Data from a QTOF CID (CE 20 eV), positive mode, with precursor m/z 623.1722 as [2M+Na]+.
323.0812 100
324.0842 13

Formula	C16H13FN2O3
